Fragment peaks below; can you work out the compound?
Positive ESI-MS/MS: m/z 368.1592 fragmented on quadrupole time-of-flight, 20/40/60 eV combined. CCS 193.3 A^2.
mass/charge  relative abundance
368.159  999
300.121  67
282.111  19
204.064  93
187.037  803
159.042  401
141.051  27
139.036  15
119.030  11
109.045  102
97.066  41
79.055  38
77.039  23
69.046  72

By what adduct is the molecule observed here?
[M+H]+
Determine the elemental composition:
C18H20F3N3O2
Canonical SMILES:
Cc1cc(C(F)(F)F)ccc1C(=O)NC1CC(Cn2ccnc2)CC1O
Exam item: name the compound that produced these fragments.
rac-N-[(1R,2R)-2-hydroxy-4-[(1H-imidazol-1-yl)methyl]cyclopentyl]-2-methyl-4-(trifluoromethyl)benzamide
